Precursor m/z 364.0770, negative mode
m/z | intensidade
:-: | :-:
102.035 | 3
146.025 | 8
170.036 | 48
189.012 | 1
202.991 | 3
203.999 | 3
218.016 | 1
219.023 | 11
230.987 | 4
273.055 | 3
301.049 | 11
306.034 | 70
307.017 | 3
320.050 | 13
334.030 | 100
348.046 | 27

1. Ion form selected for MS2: [M-H]-
2. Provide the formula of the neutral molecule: C19H15N3O3S
3. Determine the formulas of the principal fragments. 348.046 C18H10N3O3S-; 334.030 C17H8N3O3S-; 306.034 C16H8N3O2S-
4. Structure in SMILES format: COc1ccc(-c2csc(NC(=O)c3ccc(C#N)cc3)n2)cc1OC
5. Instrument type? Bruker timsTOF Pro 2
6. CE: 40 eV
7. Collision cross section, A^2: 194.0
